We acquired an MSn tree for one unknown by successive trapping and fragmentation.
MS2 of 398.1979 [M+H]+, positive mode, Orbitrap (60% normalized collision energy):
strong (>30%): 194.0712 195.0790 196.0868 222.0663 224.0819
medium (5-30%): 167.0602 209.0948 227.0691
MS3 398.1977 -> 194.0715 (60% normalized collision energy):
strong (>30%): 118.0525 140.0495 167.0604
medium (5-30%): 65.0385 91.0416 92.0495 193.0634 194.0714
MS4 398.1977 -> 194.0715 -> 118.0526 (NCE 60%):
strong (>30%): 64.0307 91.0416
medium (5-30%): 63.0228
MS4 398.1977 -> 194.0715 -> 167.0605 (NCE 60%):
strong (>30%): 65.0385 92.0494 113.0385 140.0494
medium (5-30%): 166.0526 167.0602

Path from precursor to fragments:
C24H24N5O+ -(C12H16N2O)-> C12H8N3+ -(C5H2N)-> C7H6N2+
C24H24N5O+ -(C12H16N2O)-> C12H8N3+ -(CHN)-> C11H7N2+
Formula: C24H23N5O
What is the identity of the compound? 1-{5-[4-(2-methylphenyl)piperazine-1-carbonyl]pyridin-2-yl}-1H-1,3-benzodiazole
Connectivity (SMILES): Cc1ccccc1N1CCN(C(=O)c2ccc(-n3cnc4ccccc43)nc2)CC1
